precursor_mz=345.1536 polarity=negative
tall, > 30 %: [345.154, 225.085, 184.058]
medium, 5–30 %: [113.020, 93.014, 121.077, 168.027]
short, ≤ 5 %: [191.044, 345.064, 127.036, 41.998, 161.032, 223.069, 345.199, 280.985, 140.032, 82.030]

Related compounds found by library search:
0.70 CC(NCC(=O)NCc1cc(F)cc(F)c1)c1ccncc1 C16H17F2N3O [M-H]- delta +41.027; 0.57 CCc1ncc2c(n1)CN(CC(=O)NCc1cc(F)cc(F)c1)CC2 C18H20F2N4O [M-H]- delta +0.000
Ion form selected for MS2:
[M-H]-
So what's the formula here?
C18H20F2N4O
Top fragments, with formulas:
225.085 C11H11F2N2O-, 191.044 C10H5F2N2-, 184.058 C9H8F2NO-, 168.027 C8H4F2NO-, 127.036 C7H5F2-, 121.077 C7H9N2-, 113.020 C6H3F2-, 93.014 C6H2F-
Which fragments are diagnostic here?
41.998 = cyanate
Proposed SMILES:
O=C(CN1CCn2nc(C3CC3)cc2C1)NCc1cc(F)cc(F)c1
MS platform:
Orbitrap ID-X
Which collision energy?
NCE 20/30/60 merged
